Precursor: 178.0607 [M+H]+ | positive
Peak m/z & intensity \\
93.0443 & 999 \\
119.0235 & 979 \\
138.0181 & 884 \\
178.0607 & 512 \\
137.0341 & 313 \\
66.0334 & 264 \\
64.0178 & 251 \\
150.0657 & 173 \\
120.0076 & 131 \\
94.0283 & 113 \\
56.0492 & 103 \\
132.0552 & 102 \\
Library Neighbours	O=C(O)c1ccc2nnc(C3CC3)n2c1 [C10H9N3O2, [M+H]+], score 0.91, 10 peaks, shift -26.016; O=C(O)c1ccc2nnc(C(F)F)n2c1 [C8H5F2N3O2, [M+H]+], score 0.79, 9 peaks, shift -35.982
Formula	C8H7N3O2
Fragments	150.0657 C7H8N3O+, 132.0552 C7H6N3+
Neutral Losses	CO (carbon monoxide) to 150.0657, CH2O2 (formic acid (or H2O + CO)) to 132.0552
Rdbe	7
Groups	carboxylic acid; pyridine
Smiles	Cc1nnc2ccc(C(=O)O)cn12
Instrument	Orbitrap ID-X
Collision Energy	NCE 45%
